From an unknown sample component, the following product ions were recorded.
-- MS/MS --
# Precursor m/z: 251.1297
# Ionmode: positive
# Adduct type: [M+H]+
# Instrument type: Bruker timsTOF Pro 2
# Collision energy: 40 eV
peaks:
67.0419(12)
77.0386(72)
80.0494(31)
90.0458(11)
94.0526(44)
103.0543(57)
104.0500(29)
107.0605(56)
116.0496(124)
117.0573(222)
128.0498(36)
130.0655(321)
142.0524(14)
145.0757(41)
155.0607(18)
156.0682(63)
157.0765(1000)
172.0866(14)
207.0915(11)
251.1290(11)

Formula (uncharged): C15H14N4. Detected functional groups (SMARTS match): benzene ring; pyridine; pyrazole. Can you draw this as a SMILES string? c1ccc(-n2ccc(CNc3cccnc3)n2)cc1.
